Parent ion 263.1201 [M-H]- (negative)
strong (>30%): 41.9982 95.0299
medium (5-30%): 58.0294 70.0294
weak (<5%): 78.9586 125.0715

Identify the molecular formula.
C14H17FN2O2
Inferred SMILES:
CC(=O)N1CCC(NC(=O)c2ccc(F)cc2)CC1
MS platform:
Orbitrap ID-X
Energy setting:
60% (normalized)
